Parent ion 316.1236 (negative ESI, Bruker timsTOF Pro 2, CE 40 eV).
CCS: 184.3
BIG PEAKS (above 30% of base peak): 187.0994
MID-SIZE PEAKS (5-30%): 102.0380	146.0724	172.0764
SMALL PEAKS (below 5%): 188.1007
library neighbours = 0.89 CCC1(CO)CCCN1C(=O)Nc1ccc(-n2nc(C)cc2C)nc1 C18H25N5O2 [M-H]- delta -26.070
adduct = [M-H]-
formula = C15H19N5OS
fragments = 187.0994 C10H11N4-; 146.0724 C8H8N3-; 102.0380 C4H8NS-
groups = urea, thioether, pyridine, pyrazole
smiles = Cc1cc(C)n(-c2ccc(NC(=O)N3CCSCC3)cn2)n1
